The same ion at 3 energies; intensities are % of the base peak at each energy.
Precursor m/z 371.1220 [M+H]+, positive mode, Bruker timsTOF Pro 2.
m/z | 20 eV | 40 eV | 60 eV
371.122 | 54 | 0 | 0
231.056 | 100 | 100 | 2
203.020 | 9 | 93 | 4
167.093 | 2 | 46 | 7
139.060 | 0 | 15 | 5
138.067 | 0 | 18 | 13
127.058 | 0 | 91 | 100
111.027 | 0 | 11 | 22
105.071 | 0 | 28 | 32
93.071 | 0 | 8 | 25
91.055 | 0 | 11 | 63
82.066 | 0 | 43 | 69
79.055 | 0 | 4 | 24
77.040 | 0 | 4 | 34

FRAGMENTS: 167.093 C7H11N4O+; 138.067 C6H8N3O+; 127.058 C7H11S+; 82.066 C5H8N+
FORMULA: C15H22N4O3S2
SMILES: CC(C)(C)c1ccc(S(=O)(=O)N2CCC(c3nc(=O)[nH][nH]3)CC2)s1
